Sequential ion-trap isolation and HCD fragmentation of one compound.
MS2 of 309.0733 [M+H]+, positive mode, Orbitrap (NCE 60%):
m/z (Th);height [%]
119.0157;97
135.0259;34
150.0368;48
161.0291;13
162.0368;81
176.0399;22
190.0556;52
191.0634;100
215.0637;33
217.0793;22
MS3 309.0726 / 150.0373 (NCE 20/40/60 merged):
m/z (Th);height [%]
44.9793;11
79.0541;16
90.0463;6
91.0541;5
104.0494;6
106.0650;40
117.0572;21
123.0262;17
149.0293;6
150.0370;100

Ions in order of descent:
C14H17N2O2S2+, minus C6H9NO2S gives C8H8NS+
Q: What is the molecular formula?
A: C14H16N2O2S2
Q: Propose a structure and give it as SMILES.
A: c1ccccc1-c1csc(N(C)C2CCS(=O)(=O)C2)n1
